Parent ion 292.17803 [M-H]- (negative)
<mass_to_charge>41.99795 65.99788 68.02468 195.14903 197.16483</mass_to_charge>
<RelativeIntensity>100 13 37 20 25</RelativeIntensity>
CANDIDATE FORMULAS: C14H23N5O2 (+0.4 ppm), C14H31NOS2 (+2.0 ppm), C9H24ClN9 (+3.4 ppm), C11H24FN5O3 (-3.4 ppm)
FORMULA: C14H23N5O2
FRAGMENTS: 41.99795 CNO-
GROUPS: amide, piperidine
SMILES: CC(C)C(C)NC(=O)C1CCN(C(=O)c2cn[nH]n2)CC1
INSTRUMENT: Orbitrap ID-X
COLLISION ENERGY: NCE 60
